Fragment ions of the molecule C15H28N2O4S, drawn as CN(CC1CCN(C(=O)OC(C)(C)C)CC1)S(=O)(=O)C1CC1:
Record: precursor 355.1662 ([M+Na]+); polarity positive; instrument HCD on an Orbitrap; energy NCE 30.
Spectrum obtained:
abundant, >30%: m/z 70.065,162.102,255.113,299.104
less abundant, 5-30%: m/z 194.064
